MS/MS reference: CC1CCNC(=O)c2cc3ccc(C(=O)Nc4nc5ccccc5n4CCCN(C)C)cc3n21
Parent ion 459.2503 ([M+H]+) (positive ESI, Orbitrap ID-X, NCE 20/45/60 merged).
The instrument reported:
tall, 30-100%: [241.0975 [C14H13N2O2+], 86.0963 [C5H12N+]]
medium, 5-30%: [188.0344, 459.2503 [C26H31N6O2+], 58.0651 [C3H8N+]]
short, 0-5%: [199.0504 [C11H7N2O2+], 213.1026 [C13H13N2O+], 84.0807 [C5H10N+], 414.1932 [C24H24N5O2+]]
